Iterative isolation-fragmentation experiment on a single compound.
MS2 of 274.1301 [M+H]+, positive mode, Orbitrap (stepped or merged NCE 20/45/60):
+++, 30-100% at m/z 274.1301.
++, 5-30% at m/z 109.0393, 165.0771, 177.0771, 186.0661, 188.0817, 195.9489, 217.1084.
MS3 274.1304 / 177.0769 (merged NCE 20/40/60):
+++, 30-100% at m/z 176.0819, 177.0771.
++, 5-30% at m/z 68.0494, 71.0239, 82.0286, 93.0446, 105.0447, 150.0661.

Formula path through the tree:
C13H16N5O2+, minus C5H7NO gives C8H9N4O+
Chemical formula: C13H15N5O2
Structural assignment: C1NC(=O)CC12CCN(c1ncnc3onc(C)c13)C2
